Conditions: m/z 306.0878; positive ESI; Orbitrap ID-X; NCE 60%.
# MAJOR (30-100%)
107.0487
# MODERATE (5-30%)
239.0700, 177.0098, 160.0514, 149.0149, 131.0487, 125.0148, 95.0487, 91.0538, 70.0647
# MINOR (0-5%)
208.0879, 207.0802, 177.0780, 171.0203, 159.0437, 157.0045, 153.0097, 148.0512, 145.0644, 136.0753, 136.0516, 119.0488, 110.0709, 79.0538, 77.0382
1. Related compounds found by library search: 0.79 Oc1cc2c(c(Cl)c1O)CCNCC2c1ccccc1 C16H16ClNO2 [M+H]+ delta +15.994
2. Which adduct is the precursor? [M+H]+
3. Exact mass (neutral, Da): 305.0819
4. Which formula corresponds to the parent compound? C16H16ClNO3
5. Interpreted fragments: 160.0514 C7H11ClNO+; 125.0148 C7H6Cl+; 107.0487 C7H7O+
6. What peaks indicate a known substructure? 125.0148 = chlorobenzyl, 107.0487 = hydroxybenzyl, 91.0538 = benzyl/tropylium
7. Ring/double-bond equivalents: 9
8. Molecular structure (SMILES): Oc1ccc(C2CNCCc3c2cc(O)c(O)c3Cl)cc1
9. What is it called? fenoldopam
